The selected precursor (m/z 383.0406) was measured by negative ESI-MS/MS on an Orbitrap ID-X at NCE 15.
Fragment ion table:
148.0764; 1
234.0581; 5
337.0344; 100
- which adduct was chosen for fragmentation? [M+HCOO]-
- MolecularFormula: C16H10ClF3N2O
- Give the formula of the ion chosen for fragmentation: C17H11ClF3N2O3-
- Substructure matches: aniline nitrogen; benzene ring; pyridine; trifluoromethyl; aryl chloride
- SMILES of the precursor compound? FC(F)(F)Oc1ccc(Nc2ccc3cccc(Cl)c3n2)cc1
